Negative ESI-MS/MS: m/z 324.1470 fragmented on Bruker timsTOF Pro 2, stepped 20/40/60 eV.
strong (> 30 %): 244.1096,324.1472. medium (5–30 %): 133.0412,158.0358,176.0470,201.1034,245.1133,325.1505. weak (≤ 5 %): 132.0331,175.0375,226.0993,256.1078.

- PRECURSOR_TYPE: [M-H]-
- State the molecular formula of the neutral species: C17H19N5O2
- Assign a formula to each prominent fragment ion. 244.1096 C13H14N3O2-; 201.1034 C12H13N2O-; 176.0470 C8H6N3O2-; 158.0358 C8H4N3O-; 133.0412 C7H5N2O-
- Elucidated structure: O=C(NCc1cc[nH]n1)c1ccc2c(c1)[nH]c(=O)n2C1CCCC1
- Name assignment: 1-cyclopentyl-2-oxo-N-[(1H-pyrazol-3-yl)methyl]-2,3-dihydro-1H-1,3-benzodiazole-5-carboxamide
